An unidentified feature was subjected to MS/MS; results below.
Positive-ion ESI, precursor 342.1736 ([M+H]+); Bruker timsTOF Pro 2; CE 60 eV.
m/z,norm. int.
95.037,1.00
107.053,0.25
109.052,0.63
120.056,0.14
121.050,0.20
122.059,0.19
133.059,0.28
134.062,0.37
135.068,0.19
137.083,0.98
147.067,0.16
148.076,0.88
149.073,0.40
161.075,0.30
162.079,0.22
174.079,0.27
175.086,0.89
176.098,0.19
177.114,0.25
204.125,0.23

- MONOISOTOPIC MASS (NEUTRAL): 341.1652
- What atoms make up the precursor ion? C18H21FN5O+
- For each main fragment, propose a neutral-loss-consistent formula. 148.076 C9H10NO+, 147.067 C7H7N4+, 121.050 C5H5N4+
- Peak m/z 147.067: C7H7N4+
- For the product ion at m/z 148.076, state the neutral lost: C9H11FN4
- State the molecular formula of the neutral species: C18H20FN5O
- What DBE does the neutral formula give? 11
- Structural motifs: aniline nitrogen; benzene ring; morpholine; pyrimidine; aryl fluoride
- Structure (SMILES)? CCCc1cc(N2CCOC(c3ccc(F)cc3)C2)n2ncnc2n1
